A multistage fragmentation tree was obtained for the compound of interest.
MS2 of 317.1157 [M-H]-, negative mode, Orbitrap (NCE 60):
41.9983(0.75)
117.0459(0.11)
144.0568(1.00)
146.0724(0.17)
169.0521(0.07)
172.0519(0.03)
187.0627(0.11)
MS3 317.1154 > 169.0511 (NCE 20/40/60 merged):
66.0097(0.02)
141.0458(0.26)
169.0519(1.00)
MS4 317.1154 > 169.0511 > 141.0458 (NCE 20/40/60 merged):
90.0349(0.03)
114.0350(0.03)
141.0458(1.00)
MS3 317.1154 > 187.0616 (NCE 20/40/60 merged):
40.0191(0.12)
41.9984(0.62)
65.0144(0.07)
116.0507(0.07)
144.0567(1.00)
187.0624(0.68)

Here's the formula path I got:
C17H13N6O- -(C8H8N2O)-> C9H5N4- -(N2)-> C9H5N2-
C17H13N6O- -(C8H6N2)-> C9H7N4O-
Elemental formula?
C17H14N6O
Resolved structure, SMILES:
O=C(NCc1nc2ccccc2[nH]1)c1cc(-c2ccncc2)n[nH]1
